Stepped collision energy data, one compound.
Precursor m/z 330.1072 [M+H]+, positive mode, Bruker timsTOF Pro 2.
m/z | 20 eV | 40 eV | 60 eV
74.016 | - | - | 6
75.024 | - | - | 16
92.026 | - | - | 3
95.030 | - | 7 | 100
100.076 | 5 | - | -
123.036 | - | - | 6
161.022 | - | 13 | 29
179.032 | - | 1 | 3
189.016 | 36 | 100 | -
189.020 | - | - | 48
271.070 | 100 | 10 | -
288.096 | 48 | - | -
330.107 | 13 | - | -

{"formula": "C14H14F3N3O3", "smiles": "CC(=O)NC(C)(C)c1noc(-c2cccc(OC(F)(F)F)c2)n1"}
